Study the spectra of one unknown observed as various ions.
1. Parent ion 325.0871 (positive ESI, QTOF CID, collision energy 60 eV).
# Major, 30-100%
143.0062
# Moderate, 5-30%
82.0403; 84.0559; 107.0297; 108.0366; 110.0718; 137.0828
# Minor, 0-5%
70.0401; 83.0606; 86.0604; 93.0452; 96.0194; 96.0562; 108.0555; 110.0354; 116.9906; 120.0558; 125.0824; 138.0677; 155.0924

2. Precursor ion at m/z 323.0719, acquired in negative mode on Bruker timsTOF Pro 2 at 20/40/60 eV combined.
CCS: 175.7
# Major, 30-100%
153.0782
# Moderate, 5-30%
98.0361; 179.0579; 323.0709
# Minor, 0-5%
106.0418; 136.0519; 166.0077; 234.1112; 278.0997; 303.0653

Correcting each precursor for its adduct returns 324.0798 from 325.0871 as [M+H]+; 324.0792 from 323.0719 as [M-H]-.
{"formula": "C14H14ClFN4O2", "fragments": "from the [M-H]- precursor, 303.0653 C14H12ClN4O2-; 179.0579 C7H7N4O2-; 153.0782 C6H9N4O-; 98.0361 C3H4N3O-", "smiles": "C1COC(c2ncn[nH]2)C1NC(=O)Cc1c(F)cccc1Cl"}
